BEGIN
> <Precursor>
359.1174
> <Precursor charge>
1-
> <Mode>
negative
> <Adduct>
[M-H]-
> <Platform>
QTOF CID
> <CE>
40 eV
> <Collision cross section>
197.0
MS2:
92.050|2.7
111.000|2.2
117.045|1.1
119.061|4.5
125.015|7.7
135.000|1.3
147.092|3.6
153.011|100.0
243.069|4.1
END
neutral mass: 360.1241
fragments: 243.069 C14H12ClN2-; 153.011 C8H6ClO-; 147.092 C9H11N2-; 125.015 C7H6Cl-; 119.061 C7H7N2-
formula: C19H21ClN2O3
rdbe: 10
groups: carboxylic acid, tertiary amine, benzene ring, pyridine, morpholine, aryl chloride
smiles: c1c(Cl)cccc1C1CN(Cc2ncccc2C(=O)O)C(C)(C)CO1
